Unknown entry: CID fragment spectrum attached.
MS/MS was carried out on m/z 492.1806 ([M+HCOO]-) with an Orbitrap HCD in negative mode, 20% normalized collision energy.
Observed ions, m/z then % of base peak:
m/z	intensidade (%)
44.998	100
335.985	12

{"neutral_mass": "447.1828", "precursor_ion": "C23H30N3O7S-", "formula": "C22H29N3O5S", "smiles": "CC(=O)N1CCc2cc(S(=O)(=O)N3C4CCC3CC3(C4)CN(C)C(=O)C(C)O3)ccc21"}
